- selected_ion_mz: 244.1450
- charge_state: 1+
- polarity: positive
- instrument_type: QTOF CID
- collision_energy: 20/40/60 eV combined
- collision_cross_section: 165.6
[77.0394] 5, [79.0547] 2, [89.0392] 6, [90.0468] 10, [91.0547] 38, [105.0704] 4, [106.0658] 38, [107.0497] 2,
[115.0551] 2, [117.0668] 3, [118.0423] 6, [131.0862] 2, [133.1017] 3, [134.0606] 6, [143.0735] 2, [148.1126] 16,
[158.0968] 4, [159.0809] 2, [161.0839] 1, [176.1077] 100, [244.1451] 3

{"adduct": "[M+H]+", "neutral_mass": "243.1372", "formula": "C14H17N3O", "fragments": "176.1077 C11H14NO+; 148.1126 C10H14N+; 134.0606 C8H8NO+; 106.0658 C7H8N+; 91.0547 C7H7+; 90.0468 C7H6+; 89.0392 C7H5+; 77.0394 C6H5+", "rdbe": "8", "name": "N-(propan-2-yl)-4-[(1H-pyrazol-1-yl)methyl]benzamide", "smiles": "CC(C)NC(=O)c1ccc(Cn2cccn2)cc1"}
